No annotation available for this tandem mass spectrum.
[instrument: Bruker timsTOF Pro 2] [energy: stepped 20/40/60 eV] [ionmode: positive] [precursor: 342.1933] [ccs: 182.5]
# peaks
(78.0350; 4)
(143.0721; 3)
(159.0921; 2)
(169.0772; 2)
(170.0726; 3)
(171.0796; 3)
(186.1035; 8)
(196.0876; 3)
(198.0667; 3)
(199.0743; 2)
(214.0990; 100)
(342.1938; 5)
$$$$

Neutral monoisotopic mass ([M+H]+): 342.1933 - 1.0073 = 341.1860 Da
The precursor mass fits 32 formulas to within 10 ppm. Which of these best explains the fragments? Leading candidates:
C18H23N5O2 +2.5 ppm, 100%
C10H27N7O4S +4.4 ppm, 91%
C13H21F2N9 -8.1 ppm, 92%
C16H22F3N5 +9.7 ppm, 94%
With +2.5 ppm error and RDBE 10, C18H23N5O2 fits the fragments better than the alternatives.
Taking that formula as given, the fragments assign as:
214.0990 C12H12N3O+, loss of C6H12N2O
186.1035 C11H12N3+, loss of C7H12N2O2
170.0726 C10H8N3+, loss of C8H16N2O2
78.0350 C5H4N+, loss of C13H20N4O2
Substructure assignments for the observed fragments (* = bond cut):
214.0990 *C(=O)c1cnn(-c2ccccn2)c1C(C)C
186.1035 *c1cnn(-c2ccccn2)c1C(C)C
78.0350 *c1ccccn1
The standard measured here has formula C18H23N5O2 and structure CC(C)c1c(C(=O)N2CCC(CC(N)=O)C2)cnn1-c1ccccn1.
